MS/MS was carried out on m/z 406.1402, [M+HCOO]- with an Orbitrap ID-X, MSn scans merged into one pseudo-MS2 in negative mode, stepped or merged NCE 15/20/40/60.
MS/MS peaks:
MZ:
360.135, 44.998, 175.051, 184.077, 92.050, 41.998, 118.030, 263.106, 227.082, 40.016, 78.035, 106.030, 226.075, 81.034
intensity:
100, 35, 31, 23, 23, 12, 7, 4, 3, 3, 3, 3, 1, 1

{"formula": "C21H19N3O3", "precursor_ion": "C22H20N3O5-", "fragments": "360.135 C21H18N3O3-, 227.082 C13H11N2O2-, 184.077 C12H10NO-, 175.051 C9H7N2O2-, 118.030 C7H4NO-, 92.050 C6H6N-, 41.998 CNO-", "groups": "amide, benzene ring", "smiles": "CNC(=O)c1cccc(NC(=O)c2nc(-c3ccccc3)oc2C2CC2)c1"}
